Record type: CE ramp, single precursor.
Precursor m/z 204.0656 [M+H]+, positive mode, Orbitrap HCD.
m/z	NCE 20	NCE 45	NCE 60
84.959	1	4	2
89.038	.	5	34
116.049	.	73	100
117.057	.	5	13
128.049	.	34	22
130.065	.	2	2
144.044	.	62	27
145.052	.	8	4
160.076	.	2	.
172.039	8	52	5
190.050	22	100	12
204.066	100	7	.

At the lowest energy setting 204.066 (C11H10NO3+) is the base peak; at the highest, 116.049 (C8H6N+) is.
List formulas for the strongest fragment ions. 190.050 C10H8NO3+; 172.039 C10H6NO2+; 144.044 C9H6NO+; 128.049 C9H6N+; 117.057 C8H7N+; 116.049 C8H6N+. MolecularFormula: C11H9NO3. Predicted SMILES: COc1c(C(=O)O)cnc2ccccc12. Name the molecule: 4-methoxyquinoline-3-carboxylic acid.
